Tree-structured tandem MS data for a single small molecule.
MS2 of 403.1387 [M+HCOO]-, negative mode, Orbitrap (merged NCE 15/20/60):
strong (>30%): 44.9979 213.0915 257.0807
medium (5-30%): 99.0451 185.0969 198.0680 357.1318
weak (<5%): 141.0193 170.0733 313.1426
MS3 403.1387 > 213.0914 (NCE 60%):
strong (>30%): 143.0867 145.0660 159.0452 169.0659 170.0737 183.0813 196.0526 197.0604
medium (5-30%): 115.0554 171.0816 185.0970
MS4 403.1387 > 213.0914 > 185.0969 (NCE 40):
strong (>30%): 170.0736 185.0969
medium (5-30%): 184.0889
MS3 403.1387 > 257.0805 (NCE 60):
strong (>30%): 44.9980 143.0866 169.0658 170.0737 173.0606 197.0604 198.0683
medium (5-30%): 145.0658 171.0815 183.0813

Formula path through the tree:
C21H23O8- -(C7H10O6)-> C14H13O2- -(CO)-> C13H13O-
C21H23O8- -(C6H10O4)-> C15H13O4-
- Elemental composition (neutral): C20H22O6
- Identify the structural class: Lipids and lipid-like molecules > Fatty Acyls > Fatty acid esters
- Pathway/superclass/class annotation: Terpenoids > Sesquiterpenoids
- Elucidated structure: C=C1C(=O)OC2C3C(C)=CC(=O)C3=C(C)C(OC(=O)C(C)=CC)C(O)C12
- Annotated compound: Deoxypumilin
- Where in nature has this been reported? Blainvillea acmella
